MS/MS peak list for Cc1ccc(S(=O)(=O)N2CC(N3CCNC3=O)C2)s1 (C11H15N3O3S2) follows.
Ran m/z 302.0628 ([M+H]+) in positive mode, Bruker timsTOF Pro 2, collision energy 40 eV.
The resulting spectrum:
(70.029;10)
(71.061;10)
(85.011;13)
(87.056;11)
(97.011;22)
(99.056;100)
(113.006;61)
(113.072;42)
(125.072;33)
(141.090;9)
(160.973;95)
(162.968;9)
